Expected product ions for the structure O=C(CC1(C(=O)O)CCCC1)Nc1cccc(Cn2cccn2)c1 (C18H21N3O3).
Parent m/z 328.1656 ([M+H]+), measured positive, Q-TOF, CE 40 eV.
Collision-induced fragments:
30-100%	81.070, 106.066, 242.118
5-30%	79.054, 108.081, 132.045, 134.061, 260.128
Collision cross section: 177.0
